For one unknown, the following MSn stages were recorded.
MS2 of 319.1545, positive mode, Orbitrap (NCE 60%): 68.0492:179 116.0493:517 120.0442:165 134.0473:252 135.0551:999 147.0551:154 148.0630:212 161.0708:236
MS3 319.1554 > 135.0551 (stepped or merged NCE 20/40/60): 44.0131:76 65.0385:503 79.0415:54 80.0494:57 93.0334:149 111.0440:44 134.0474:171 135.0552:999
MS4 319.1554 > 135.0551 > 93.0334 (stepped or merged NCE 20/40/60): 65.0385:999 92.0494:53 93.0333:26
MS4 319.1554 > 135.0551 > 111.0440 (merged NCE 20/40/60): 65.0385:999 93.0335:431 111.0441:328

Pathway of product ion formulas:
C19H19N4O+ -(C12H12N2)-> C7H7N2O+ -(CH2N2)-> C6H5O+
1. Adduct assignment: [M+H]+
2. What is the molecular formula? C19H18N4O
3. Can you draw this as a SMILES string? C1CN(Cc2cccc(C#N)c2)CCN1c1nc2ccccc2o1
